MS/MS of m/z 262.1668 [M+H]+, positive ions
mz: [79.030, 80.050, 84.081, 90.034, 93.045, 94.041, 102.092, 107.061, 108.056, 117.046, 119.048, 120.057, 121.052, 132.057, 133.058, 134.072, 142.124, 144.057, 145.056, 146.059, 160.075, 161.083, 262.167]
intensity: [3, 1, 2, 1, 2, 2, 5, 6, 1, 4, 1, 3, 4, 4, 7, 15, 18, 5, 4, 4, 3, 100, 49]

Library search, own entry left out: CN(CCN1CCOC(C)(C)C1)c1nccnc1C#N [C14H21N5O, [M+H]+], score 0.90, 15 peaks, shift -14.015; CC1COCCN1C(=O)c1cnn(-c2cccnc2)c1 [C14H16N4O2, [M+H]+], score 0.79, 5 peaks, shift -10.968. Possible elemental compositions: C13H19N5O (+2.2 ppm), C12H24ClN3O (-4.8 ppm), C8H19F4N5 (+7.1 ppm), C12H23NO5 (+7.3 ppm); 7 CHNOPSFCl formulas within 10 ppm. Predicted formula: C13H19N5O. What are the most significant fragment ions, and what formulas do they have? 161.083 C8H9N4+; 142.124 C8H16NO+; 134.072 C7H8N3+. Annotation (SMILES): CC(CNc1nccnc1C#N)N1CCOCC1C. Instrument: Bruker timsTOF Pro 2. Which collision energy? 20/40/60 eV combined. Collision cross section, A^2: 159.4.
